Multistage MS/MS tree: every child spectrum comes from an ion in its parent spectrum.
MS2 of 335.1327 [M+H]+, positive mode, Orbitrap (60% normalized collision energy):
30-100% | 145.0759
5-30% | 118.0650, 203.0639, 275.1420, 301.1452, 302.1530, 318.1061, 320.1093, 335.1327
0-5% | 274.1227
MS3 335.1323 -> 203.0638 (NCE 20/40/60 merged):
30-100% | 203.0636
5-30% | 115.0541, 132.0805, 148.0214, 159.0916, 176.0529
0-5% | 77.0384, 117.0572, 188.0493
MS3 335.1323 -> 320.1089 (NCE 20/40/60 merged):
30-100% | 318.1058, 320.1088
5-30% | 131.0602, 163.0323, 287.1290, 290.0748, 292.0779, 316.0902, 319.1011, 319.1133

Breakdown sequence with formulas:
C19H19N4S+ -(C8H8N2)-> C11H11N2S+
C19H19N4S+ -(CH3)-> C18H16N4S+
{"formula": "C19H18N4S", "smiles": "Cc1ccc2nc(CSc3nc4c(cc3C#N)CCCC4)[nH]c2c1"}
